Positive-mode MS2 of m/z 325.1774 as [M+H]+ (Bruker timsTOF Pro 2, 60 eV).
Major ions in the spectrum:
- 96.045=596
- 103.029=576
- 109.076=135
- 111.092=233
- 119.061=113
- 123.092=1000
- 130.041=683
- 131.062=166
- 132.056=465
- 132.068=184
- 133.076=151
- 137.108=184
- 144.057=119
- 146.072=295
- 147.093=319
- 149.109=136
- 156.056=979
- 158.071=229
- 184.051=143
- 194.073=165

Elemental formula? C17H20N6O
Proposed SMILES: N(c1ccc(C#N)cn1)C1CC(=O)N(C)C1c1c(C)nn(C)c1C
